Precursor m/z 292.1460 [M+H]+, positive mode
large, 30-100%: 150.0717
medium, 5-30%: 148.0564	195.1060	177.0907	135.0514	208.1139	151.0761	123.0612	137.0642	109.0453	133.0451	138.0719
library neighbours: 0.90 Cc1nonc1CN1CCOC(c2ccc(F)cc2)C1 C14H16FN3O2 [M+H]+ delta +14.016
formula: C15H18FN3O2
fragments: 208.1139 C12H15FNO+, 195.1060 C11H14FNO+, 150.0717 C9H9FN+, 148.0564 C9H7FN+, 137.0642 C8H8FN+, 133.0451 C9H6F+, 123.0612 C8H8F+, 109.0453 C7H6F+
smiles: Cc1nonc1CN1CC(C)OC(c2ccc(F)cc2)C1
instrument: Bruker timsTOF Pro 2
collision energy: 40 eV
ccs: 170.7
